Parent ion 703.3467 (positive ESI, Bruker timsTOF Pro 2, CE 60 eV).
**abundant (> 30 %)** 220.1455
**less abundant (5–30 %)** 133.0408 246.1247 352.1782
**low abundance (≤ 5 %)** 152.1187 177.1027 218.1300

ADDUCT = [2M+H]+
FORMULA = C19H21N5O2
SMILES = Cc1[nH]c(C#N)cc1C(=O)N1CC2CCCC2(c2nnc(C3CC3)o2)C1
